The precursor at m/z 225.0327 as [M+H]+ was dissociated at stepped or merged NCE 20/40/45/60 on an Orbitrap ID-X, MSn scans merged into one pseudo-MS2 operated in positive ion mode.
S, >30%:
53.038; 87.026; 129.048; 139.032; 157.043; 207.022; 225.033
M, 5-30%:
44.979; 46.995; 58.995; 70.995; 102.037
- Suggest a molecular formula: C9H8N2O3S
- Major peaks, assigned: 207.022 C9H7N2O2S+, 139.032 C6H7N2S+
- Identify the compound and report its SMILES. Cc1sc2ncc(C(=O)O)c(=O)n2c1C
